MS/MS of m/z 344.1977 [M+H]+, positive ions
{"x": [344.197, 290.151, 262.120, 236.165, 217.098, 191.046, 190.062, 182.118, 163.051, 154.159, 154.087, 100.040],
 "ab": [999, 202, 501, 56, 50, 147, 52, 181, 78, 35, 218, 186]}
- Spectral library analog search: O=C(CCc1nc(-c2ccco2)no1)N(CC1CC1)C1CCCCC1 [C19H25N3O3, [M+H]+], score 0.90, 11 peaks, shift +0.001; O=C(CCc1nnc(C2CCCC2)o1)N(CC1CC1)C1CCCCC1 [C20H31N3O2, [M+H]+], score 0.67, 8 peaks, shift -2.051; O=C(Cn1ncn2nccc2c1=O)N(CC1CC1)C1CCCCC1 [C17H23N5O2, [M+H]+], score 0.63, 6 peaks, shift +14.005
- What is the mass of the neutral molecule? 343.1896
- Candidate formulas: C16H32ClF2NS (-2.3 ppm), C19H25N3O3 (+2.4 ppm), C9H23F2N9O3 (+3.6 ppm), C10H30N7O2PS (-4.4 ppm), C14H25F4N3O2 (+6.2 ppm); 39 CHNOPSFCl formulas within 10 ppm
- What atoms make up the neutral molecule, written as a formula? C19H25N3O3
- Neutral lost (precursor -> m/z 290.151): C4H6
- 2D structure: O=C(CCc1nc(-c2ccoc2)no1)N(CC1CC1)C1CCCCC1
- Instrument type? Bruker timsTOF Pro 2
- Collision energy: 20 eV
- Collision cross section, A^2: 187.3
